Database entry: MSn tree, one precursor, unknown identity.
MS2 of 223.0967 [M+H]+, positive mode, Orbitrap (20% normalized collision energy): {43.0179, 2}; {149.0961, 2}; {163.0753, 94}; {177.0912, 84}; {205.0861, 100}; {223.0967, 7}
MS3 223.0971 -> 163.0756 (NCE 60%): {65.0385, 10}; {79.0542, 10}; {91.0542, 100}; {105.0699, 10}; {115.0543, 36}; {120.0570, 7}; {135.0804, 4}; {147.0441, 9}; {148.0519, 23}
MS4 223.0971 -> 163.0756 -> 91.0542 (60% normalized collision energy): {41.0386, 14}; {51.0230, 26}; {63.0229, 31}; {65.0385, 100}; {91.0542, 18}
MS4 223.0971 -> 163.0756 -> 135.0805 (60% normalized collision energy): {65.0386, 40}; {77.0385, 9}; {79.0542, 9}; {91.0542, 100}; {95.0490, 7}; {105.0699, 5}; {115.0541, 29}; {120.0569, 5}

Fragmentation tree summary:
C12H15O4+ -(C2H4O2)-> C10H11O2+ -(C3H4O2)-> C7H7+
C12H15O4+ -(C2H4O2)-> C10H11O2+ -(CO)-> C9H11O+
Question: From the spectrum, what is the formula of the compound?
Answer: C12H14O4
Question: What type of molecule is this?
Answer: Organoheterocyclic compounds > Azaphilones
Question: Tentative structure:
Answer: CC1=CC2=C(C)C(=O)C(C)(O)C(O)C2=CO1
